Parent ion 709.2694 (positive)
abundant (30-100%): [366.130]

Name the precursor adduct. [2M+Na]+. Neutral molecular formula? C17H20F3NO3. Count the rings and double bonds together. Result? 7. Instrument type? Bruker timsTOF Pro 2. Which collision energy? 20/40/60 eV combined. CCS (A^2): 237.9.
